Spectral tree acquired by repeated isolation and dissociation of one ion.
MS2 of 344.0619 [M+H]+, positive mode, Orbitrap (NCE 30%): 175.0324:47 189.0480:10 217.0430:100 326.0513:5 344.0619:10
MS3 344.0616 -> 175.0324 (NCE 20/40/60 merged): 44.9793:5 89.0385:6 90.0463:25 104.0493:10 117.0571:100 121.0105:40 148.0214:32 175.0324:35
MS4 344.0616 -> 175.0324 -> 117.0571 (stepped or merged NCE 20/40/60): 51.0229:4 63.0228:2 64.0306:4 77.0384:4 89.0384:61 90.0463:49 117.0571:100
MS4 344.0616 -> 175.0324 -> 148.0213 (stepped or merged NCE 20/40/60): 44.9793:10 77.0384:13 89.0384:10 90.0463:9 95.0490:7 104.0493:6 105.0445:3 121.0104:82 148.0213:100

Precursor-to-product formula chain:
C17H15ClN3OS+ -(C8H8ClNO)-> C9H7N2S+ -(CNS)-> C8H7N+
C17H15ClN3OS+ -(C8H8ClNO)-> C9H7N2S+ -(CHN)-> C8H6NS+
FORMULA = C17H14ClN3OS
SMILES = O=C(CSc1ncc(-c2ccccc2)[nH]1)Nc1cccc(Cl)c1
